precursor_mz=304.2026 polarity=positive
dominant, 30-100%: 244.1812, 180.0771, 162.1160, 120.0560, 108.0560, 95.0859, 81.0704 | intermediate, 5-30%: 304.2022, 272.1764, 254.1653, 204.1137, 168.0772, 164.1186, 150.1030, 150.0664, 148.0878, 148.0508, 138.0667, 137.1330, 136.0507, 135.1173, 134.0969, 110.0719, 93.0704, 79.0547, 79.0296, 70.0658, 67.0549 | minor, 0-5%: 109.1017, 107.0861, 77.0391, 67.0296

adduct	[M+H]+
formula	C17H25N3O2
name	methyl 2-(2-cyclopentylpiperidin-1-yl)-6-methylpyrimidine-4-carboxylate
smiles	COC(=O)c1cc(C)nc(N2CCCCC2C2CCCC2)n1
instrument	Bruker timsTOF Pro 2
collision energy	40 eV
ccs	176.9
